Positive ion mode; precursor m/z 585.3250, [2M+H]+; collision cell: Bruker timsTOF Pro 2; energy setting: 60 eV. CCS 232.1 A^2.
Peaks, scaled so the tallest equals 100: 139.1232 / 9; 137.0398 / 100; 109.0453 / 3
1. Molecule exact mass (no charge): 292.1587
2. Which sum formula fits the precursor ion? C32H43F2N4O4+
3. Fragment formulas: 139.1232 C8H15N2+, 137.0398 C8H6FO+, 109.0453 C7H6F+
4. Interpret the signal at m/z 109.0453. C7H6F+
5. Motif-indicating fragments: 109.0453 = fluorobenzyl
6. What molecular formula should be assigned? C16H21FN2O2
7. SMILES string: c1cc(C(=O)N2CCCC(CC(N)=O)CC2)cc(F)c1C
